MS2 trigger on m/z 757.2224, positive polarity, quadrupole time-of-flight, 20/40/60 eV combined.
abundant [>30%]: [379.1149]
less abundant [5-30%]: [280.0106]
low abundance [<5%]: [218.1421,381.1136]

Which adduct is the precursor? [2M+H]+
Composition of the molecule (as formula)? C18H22N2O3S2
Parent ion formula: C36H45N4O6S4+
Label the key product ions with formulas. 280.0106 C12H10NO3S2+
Molecular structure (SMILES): Cc1ccc(S(=O)(=O)Nc2ccc(C(=O)N3CCC(C)CC3)cc2)s1
